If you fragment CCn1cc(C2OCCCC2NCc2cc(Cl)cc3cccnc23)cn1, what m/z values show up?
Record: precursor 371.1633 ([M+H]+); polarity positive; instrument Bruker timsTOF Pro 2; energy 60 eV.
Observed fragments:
109.076 100 C6H9N2+
81.045 45 C4H5N2+
176.027 40 C10H7ClN+
123.092 32 C7H11N2+
141.058 24 C10H7N+
151.087 24 C8H11N2O+
179.118 11 C10H15N2O+
95.060 8 C5H7N2+
CCS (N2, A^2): 187.5
